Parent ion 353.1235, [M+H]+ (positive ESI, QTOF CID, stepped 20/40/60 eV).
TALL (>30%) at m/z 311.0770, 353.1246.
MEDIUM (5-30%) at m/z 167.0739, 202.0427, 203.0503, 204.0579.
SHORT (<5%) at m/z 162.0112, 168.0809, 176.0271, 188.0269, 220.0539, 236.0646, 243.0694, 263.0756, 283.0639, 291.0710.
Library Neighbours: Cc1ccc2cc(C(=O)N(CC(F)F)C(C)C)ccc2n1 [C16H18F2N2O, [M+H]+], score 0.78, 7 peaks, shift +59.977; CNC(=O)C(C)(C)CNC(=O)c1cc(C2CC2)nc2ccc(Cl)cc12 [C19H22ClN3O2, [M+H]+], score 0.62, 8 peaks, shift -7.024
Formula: C18H19ClF2N2O
Neutral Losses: C3H6 (propene) to 311.0770
Groups: amide; benzene ring; pyridine; aryl chloride
Smiles: CC(C)N(CC(F)F)C(=O)c1cc(C2CC2)nc2ccc(Cl)cc12
